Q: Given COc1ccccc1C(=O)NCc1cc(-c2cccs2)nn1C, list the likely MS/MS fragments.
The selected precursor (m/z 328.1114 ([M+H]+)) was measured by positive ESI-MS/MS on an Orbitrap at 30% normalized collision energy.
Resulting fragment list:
135.0441 44
165.0482 43
177.0482 100
328.1118 15
